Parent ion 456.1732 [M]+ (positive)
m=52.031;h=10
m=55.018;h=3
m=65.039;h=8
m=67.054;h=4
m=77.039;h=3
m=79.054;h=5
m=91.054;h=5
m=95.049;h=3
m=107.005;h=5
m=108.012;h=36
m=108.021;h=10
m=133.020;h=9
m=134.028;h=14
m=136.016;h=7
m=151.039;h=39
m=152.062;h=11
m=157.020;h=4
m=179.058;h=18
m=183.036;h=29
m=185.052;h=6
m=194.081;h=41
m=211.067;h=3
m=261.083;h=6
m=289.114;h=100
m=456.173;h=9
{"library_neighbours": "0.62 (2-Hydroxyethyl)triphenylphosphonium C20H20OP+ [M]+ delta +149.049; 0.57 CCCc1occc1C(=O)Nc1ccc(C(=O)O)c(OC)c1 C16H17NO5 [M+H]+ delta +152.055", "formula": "C28H27NO3P+", "precursor_ion": "C28H27NO3P+", "smiles": "[P+](CCNC(=O)c1ccc(O)c(OC)c1)(c1ccccc1)(c1ccccc1)c1ccccc1", "instrument": "Orbitrap ID-X, MSn scans merged into one pseudo-MS2", "collision_energy": "merged NCE 20/40/45/60"}
